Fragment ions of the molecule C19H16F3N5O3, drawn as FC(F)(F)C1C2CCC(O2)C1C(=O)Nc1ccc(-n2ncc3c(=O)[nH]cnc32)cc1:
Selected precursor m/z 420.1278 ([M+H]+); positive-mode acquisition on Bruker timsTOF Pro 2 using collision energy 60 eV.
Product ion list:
Peak m/z: 226.0729; 199.0619; 171.0670; 149.0215; 97.0450; 173.0828; 227.0683; 127.0359; 172.0512; 201.0770; 228.0879; 156.0559; 77.0389; 184.0499
INTENSITY: 999; 779; 621; 481; 458; 457; 377; 318; 307; 271; 223; 189; 189; 145
assignment: C11H8N5O+; -; -; C6H4F3O+; -; -; -; C7H5F2+; -; -; C11H10N5O+; -; C6H5+; -
Ion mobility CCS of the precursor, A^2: 205.0
